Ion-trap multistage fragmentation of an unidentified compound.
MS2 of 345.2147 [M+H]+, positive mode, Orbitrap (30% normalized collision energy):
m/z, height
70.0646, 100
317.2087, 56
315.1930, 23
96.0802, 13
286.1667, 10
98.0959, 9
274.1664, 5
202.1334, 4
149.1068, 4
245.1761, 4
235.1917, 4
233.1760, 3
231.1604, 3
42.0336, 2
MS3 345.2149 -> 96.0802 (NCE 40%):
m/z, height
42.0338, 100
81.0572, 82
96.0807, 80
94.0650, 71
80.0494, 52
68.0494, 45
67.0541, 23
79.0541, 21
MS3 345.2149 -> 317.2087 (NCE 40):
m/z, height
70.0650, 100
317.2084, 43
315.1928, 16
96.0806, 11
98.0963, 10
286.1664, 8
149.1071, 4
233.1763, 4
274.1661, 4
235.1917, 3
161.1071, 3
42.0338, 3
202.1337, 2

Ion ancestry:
C16H25N8O+ -(C10H15N7O)-> C6H10N+
C16H25N8O+ -(N2)-> C16H25N6O+
1. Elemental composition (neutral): C16H24N8O
2. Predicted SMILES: c12c(C3CCN(C)CC3)nc(C)n1CCN(C(=O)Cn1cnnn1)C2
